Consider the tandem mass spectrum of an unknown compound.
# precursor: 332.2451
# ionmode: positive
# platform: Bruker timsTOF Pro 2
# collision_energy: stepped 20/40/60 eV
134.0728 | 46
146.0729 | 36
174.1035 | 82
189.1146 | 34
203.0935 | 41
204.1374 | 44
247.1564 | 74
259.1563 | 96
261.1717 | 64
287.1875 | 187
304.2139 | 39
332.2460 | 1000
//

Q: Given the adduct [M+H]+, what is the neutral mass? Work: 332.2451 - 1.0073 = 331.2378 Da.
Against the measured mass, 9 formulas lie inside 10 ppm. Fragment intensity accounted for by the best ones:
C18H29N5O +1.9 ppm, 100%
C18H37NS2 +3.3 ppm, 67%
C13H29F4N5 +5.8 ppm, 67%
C17H33NO5 +5.9 ppm, 73%
The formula C18H29N5O best accounts for the observed fragments, at +1.9 ppm and RDBE 7.
Interpretation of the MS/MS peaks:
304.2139 C16H26N5O+, loss of ethylene (C2H4)
287.1875 C16H23N4O+, loss of dimethylamine or ethylamine (C2H7N)
261.1717 C14H21N4O+, loss of C4H9N
259.1563 C14H19N4O+, loss of C4H11N
247.1564 C13H19N4O+, loss of C5H11N
203.0935 C10H11N4O+, loss of C8H19N
174.1035 C10H12N3+, loss of C8H18N2O
146.0729 C8H8N3+, loss of C10H22N2O
134.0728 C7H8N3+, loss of C11H22N2O
Bond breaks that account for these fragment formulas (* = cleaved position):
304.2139 *C1CN(C(=O)c2nc(C)c(C)c(N3CCC(N(C)C)C3)n2)C1
287.1875 *C1CCN(c2nc(C(=O)N3CC(CC)C3)nc(C)c2C)C1
247.1564 *C(=O)c1nc(C)c(C)c(N2CCC(N(C)C)C2)n1
174.1035 *c1nc(C)c(C)c(N2CCC(*)C2)n1
In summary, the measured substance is CCC1CN(C(=O)c2nc(C)c(C)c(N3CCC(N(C)C)C3)n2)C1, of composition C18H29N5O.
